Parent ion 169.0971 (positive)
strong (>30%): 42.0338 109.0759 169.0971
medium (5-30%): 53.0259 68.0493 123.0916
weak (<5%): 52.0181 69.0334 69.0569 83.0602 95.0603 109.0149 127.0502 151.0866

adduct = [M+H]+
formula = C8H12N2O2
precursor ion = C8H13N2O2+
groups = carboxylic acid, pyrazole
smiles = Cc1n[nH]c(C)c1CCC(=O)O
instrument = Orbitrap ID-X, MSn scans merged into one pseudo-MS2
collision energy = NCE 20/30/40/60 merged
